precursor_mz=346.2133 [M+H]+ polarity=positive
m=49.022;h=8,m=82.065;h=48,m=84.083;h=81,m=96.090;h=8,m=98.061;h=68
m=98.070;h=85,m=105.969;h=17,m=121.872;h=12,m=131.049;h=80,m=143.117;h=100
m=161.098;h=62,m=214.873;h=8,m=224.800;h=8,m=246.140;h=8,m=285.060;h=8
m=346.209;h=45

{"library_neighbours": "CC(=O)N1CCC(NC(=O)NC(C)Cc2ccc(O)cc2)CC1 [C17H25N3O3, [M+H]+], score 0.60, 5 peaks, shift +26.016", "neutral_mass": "345.2052", "candidate_formulas": "C16H28FN3O4 (-1.0 ppm), C19H27N3O3 (+2.3 ppm), C9H25F2N9O3 (+3.4 ppm), C13H29F2N3O5 (-4.4 ppm), C24H27NO (-9.4 ppm); 26 CHNOPSFCl formulas within 10 ppm", "formula": "C19H27N3O3", "groups": "amide, methoxy, urea, benzene ring, piperidine", "smiles": "N(C(C)=O)C1CCN(C(=O)NC2CC(c3cccc(OC)c3)C2)CC1", "instrument": "Bruker timsTOF Pro 2", "collision_energy": "stepped 20/40/60 eV", "ccs": "271.3"}
